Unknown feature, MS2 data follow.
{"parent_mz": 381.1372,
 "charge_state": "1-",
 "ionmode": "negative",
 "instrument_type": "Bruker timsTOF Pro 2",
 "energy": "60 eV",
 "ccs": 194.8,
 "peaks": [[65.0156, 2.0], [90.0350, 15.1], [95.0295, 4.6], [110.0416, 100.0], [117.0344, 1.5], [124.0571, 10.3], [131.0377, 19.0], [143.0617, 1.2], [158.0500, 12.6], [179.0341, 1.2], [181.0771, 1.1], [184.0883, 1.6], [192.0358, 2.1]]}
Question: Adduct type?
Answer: [M-H]-
Question: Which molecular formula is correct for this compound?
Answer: C20H19FN4O3
Question: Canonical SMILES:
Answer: COc1cn(-c2ccccc2)nc1C(=O)N(C)CC(=O)Nc1cccc(F)c1
